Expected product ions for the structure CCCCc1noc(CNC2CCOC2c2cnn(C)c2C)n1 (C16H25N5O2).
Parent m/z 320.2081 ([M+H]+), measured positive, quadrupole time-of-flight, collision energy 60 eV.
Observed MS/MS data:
MAJOR: 109.077 [C6H9N2+]
MODERATE: 160.087 [C9H10N3+] 148.089 [C8H10N3+] 147.092 [C9H11N2+] 135.092 [C8H11N2+] 133.077 [C8H9N2+] 132.069 [C8H8N2+] 123.092 [C7H11N2+] 121.076 [C7H9N2+] 107.061 [C6H7N2+] 97.077 [C5H9N2+]
